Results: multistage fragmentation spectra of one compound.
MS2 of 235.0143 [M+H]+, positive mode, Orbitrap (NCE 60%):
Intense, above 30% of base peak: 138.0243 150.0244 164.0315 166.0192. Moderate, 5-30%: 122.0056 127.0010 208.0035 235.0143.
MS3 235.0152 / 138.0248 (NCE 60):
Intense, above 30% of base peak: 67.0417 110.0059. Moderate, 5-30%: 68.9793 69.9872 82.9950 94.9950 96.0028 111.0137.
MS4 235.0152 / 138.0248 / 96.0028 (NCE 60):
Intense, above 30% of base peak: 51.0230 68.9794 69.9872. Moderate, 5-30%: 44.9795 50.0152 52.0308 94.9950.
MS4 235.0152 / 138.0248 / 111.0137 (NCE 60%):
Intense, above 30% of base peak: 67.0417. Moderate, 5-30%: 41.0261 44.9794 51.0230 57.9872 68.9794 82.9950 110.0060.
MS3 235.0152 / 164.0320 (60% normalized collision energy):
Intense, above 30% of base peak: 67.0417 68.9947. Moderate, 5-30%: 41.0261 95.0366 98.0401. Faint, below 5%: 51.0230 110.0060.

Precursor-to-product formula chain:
C8H6F3N2OS+, minus C2F3O gives C6H6N2S+, minus CH2N2 gives C5H4S+
C8H6F3N2OS+, minus C2F3O gives C6H6N2S+, minus CHN gives C5H5NS+
1. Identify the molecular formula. C8H5F3N2OS
2. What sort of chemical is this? Organoheterocyclic compounds / Benzothiazoles
3. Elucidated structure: Nc1nc2ccc(OC(F)(F)F)cc2s1
4. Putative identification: riluzole
